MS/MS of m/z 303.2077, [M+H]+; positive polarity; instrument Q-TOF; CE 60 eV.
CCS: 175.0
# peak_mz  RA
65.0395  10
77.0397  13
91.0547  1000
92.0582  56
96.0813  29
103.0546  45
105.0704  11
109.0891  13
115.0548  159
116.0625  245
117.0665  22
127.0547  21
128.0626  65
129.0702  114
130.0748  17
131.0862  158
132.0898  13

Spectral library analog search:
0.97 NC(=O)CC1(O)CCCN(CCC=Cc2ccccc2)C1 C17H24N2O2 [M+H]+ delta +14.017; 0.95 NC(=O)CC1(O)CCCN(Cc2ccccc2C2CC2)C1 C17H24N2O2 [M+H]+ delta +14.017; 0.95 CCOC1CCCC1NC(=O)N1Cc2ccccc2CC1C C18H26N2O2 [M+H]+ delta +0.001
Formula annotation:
C18H26N2O2
Interpreted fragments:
131.0862 C10H11+, 129.0702 C10H9+, 128.0626 C10H8+, 116.0625 C9H8+, 115.0548 C9H7+, 103.0546 C8H7+, 91.0547 C7H7+
Which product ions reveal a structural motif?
91.0547 = benzyl/tropylium
Tentative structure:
CNC(=O)CC1(O)CCCN(CCC=Cc2ccccc2)C1
